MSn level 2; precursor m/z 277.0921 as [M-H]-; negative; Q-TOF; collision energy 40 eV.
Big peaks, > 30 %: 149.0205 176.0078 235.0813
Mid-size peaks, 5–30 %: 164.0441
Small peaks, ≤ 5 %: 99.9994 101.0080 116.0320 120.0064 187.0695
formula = C10H13F3N4O2
fragments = 235.0813 C8H10F3N4O-; 176.0078 C5HF3N3O-; 164.0441 C5H5F3N3-
neutral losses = C2H2O (ketene) to 235.0813
smiles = CC(=O)NC(C)C(=O)Nc1cc(C(F)(F)F)n(C)n1
